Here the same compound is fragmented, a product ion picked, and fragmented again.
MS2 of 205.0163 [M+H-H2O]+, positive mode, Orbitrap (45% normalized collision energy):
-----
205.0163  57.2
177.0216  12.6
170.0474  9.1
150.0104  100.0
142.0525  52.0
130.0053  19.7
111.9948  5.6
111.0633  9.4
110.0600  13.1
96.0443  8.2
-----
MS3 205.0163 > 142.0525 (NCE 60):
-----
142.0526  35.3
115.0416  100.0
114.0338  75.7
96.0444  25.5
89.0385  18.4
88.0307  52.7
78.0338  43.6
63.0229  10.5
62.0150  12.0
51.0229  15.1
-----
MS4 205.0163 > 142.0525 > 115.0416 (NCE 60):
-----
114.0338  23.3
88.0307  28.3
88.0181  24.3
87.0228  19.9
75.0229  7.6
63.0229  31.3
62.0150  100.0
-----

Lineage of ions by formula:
C10H6ClN2O+ -(CClO)-> C9H6N2+ -(CHN)-> C8H5N+
What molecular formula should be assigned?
C10H7ClN2O2
Resolved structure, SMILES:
O=C(O)c1cccn1-c1ncccc1Cl
